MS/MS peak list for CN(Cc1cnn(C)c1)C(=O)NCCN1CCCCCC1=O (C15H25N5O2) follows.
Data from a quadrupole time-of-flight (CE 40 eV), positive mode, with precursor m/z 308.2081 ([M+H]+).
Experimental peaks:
dominant [>30%] at m/z 95.0610.
intermediate [5-30%] at m/z 99.0560,140.1074.
minor [<5%] at m/z 126.1032,165.1027,183.1134.
CCS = 177.2
